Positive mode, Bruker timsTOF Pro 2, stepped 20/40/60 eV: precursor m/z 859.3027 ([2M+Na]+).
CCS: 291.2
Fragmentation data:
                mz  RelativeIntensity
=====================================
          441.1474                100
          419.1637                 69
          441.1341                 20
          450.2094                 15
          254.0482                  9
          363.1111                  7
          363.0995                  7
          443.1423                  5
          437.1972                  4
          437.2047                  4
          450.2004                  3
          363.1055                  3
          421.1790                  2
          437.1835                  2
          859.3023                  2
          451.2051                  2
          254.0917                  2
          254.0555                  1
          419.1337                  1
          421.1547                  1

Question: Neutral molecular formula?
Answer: C21H26N2O5S
